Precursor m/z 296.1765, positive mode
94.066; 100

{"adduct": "[M+H]+", "neutral_mass": "295.1685", "formula": "C18H21N3O", "precursor_ion": "C18H22N3O+", "smiles": "Cn1cccc1CN1CCCC(c2nc3ccccc3o2)C1", "instrument": "Bruker timsTOF Pro 2", "collision_energy": "20 eV", "ccs": "168.9"}
